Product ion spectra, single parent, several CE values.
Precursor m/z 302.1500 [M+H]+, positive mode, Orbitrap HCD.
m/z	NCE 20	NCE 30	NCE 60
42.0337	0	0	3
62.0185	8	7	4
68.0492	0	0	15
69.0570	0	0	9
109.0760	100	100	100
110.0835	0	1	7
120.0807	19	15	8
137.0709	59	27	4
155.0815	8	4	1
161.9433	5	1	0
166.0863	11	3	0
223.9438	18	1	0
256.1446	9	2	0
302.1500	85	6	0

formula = C16H19N3O3
smiles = O=C(Cc1c(C)n[nH]c1C)NC(Cc1ccccc1)C(=O)O
